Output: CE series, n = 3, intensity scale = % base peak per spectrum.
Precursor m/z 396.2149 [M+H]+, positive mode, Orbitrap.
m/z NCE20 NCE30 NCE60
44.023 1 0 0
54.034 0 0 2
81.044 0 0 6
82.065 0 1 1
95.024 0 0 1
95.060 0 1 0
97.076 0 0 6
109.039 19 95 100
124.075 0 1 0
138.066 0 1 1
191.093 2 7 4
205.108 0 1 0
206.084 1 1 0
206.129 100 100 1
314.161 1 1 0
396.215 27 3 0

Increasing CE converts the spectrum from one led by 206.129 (C11H16N3O+) to one led by 109.039 (C5H5N2O+).
{"formula": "C20H25N7O2", "smiles": "Cc1cc(C)n(-c2cc(OCC3CCN(C(=O)c4cncn4C)CC3)ncn2)n1"}
